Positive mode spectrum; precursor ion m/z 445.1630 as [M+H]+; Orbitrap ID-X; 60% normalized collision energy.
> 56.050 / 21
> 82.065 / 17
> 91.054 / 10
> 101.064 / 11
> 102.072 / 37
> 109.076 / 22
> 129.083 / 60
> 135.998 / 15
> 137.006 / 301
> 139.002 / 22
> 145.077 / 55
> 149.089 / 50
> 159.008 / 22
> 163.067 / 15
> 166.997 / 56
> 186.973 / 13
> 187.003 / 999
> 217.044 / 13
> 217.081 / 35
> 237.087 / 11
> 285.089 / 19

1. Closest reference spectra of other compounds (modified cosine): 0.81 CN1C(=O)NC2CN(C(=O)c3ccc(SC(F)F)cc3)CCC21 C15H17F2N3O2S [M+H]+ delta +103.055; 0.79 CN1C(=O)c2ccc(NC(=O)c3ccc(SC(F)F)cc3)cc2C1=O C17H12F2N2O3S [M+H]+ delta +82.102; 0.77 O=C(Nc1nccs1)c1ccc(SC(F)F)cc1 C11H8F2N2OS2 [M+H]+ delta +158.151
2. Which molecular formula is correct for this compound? C21H22F2N6OS
3. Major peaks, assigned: 187.003 C8H5F2OS+, 166.997 C8H4FOS+, 137.006 C7H5OS+
4. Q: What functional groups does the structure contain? amide, tertiary amine, thioether, benzene ring, piperazine
5. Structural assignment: c1ccc(SC(F)F)c(C(=O)N2CCN(Cc3nnnn3-c3ccc(C)cc3)CC2)c1
